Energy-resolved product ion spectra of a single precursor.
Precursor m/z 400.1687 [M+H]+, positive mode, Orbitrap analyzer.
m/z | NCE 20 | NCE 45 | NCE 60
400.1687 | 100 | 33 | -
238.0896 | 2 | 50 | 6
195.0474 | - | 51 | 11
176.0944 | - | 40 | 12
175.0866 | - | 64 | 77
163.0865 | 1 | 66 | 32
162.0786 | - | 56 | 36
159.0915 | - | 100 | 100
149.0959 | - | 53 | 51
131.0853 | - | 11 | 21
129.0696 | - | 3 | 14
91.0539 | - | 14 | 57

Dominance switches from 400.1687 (C21H26N3O3S+) to 159.0915 (C10H11N2+) across the collision energy range.
1. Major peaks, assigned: 238.0896 C12H16NO2S+, 195.0474 C10H11O2S+, 176.0944 C10H12N2O+, 175.0866 C10H11N2O+, 163.0865 C9H11N2O+, 162.0786 C9H10N2O+, 159.0915 C10H11N2+, 131.0853 C10H11+
2. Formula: C21H25N3O3S
3. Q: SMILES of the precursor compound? Cc1nn(CCNS(=O)(=O)c2ccc3c(c2)CCCC3)c(C)c1-c1ccco1
